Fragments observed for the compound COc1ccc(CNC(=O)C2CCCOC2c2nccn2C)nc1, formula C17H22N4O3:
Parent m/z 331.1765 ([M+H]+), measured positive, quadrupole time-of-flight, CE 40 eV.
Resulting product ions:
{193.0974, 100} [C10H13N2O2+] | {175.0872, 14} [C10H11N2O+] | {167.1182, 98} [C9H15N2O+] | {165.1026, 7} [C9H13N2O+] | {165.0664, 18} [C8H9N2O2+] | {149.1075, 21} [C9H13N2+] | {149.0716, 5} [C8H9N2O+] | {147.0922, 17} [C9H11N2+] | {137.0709, 4} [C7H9N2O+] | {133.0762, 4} [C8H9N2+] | {122.0604, 42} [C7H8NO+] | {121.0766, 15} [C7H9N2+] | {120.0684, 5} [C7H8N2+] | {111.0444, 18} [C6H7O2+] | {109.0402, 10} [C5H5N2O+] | {95.0611, 7} [C5H7N2+]
